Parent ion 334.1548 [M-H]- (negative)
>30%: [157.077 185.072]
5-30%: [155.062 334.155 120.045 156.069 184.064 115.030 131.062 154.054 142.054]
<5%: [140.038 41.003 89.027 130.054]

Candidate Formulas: C13H26N3O5P (+3.2 ppm), C12H22F5N3O2 (-3.4 ppm), C20H21N3O2 (-3.9 ppm), C16H17N9 (+4.1 ppm), C12H22FN5O5 (+4.7 ppm); 19 CHNOPSFCl formulas within 5 ppm
Formula: C20H21N3O2
Fragments: 185.072 C11H9N2O-, 157.077 C10H9N2-, 156.069 C10H8N2-, 155.062 C10H7N2-, 120.045 C7H6NO-
Groups: lactam; benzene ring; imidazole
Smiles: c1cc(OCC)ccc1N1CC(c2nc3ccc(C)cc3[nH]2)CC1=O
Instrument: Orbitrap ID-X, MSn scans merged into one pseudo-MS2
Collision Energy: NCE 20/40/45/60 merged
